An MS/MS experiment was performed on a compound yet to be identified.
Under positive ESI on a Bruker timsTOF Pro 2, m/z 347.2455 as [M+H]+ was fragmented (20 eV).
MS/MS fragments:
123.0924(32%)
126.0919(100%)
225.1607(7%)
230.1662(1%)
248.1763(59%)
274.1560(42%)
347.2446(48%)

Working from [M+H]+: M = 347.2455 - 1.0073 = 346.2382 Da.
16 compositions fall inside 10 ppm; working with C19H30N4O2 (+3.9 ppm; RDBE 7).
What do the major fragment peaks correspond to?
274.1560 C15H20N3O2+, loss of C4H11N
248.1763 C14H22N3O+, loss of C5H9NO
225.1607 C12H21N2O2+, loss of C7H10N2
126.0919 C7H12NO+, loss of C12H19N3O
123.0924 C7H11N2+, loss of C12H20N2O2
Cleavage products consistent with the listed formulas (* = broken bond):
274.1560 *C(=O)N1CCCC(CC(=O)N(C)c2ccc(C)cn2)C1
248.1763 *N1CCCC(CC(=O)N(C)c2ccc(C)cn2)C1
225.1607 *C(=O)CC1CCCN(C(=O)NCC(C)C)C1
123.0924 *N(C)c1ccc(C)cn1
Correct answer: Cc1ccc(N(C)C(=O)CC2CCCN(C(=O)NCC(C)C)C2)nc1 with formula C19H30N4O2
